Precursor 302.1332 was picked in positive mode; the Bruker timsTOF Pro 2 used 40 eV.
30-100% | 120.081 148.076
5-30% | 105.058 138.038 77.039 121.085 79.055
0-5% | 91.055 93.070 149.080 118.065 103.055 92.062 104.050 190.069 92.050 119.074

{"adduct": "[M+H]+", "candidate_formulas": "C11H22F2NO4P (+1.6 ppm), C13H17F6N (-2.0 ppm), C16H19N3OS (+3.5 ppm), C18H20ClNO (+8.6 ppm); 31 CHNOPSFCl formulas within 10 ppm", "formula": "C16H19N3OS", "diagnostic_ions": "77.039 = phenyl", "smiles": "CN(C)c1cccc(C(=O)NCc2csc(C3CC3)n2)c1", "name": "N-[(2-cyclopropyl-1,3-thiazol-4-yl)methyl]-3-(dimethylamino)benzamide"}
